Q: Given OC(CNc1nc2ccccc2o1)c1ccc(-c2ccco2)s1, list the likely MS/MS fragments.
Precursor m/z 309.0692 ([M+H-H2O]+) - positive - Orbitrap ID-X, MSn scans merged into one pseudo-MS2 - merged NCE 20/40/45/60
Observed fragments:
<pre>
115.054, 81
147.026, 216
160.022, 53
175.021, 87
176.029, 164
216.035, 263
280.043, 155
309.069, 1000
</pre>
